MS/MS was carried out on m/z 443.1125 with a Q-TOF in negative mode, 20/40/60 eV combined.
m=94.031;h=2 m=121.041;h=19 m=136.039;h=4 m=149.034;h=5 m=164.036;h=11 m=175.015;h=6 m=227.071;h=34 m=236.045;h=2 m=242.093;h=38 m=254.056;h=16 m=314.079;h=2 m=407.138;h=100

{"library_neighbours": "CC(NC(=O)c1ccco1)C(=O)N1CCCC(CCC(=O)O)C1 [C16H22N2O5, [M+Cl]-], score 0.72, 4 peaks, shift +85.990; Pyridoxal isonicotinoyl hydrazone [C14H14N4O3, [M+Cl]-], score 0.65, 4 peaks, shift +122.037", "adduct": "[M+Cl]-", "neutral_mass": "408.1434", "formula": "C21H20N4O5", "fragments": "407.138 C21H19N4O5-, 242.093 C13H12N3O2-, 121.041 C6H5N2O-", "smiles": "COc1cc(NC(=O)C(C)NC(=O)c2ccoc2)ccc1NC(=O)c1cccnc1"}
